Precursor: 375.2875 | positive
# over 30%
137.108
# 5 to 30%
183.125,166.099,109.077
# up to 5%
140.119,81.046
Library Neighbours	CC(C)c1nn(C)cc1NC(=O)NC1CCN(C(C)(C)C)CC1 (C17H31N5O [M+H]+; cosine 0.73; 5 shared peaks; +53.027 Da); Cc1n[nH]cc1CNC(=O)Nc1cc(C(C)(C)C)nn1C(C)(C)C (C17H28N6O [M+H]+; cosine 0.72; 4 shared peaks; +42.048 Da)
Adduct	[M+H]+
Candidate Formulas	C20H34N6O (+2.2 ppm), C20H42N2S2 (+3.4 ppm), C17H38N6OS (-6.8 ppm); 15 CHNOPSFCl formulas within 10 ppm
Formula	C20H34N6O
Smiles	CCC(NC(=O)Nc1cc(C(C)(C)C)nn1C(C)(C)C)c1cnn(CC)c1
Instrument	Bruker timsTOF Pro 2
Collision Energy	40 eV
Ccs	199.1
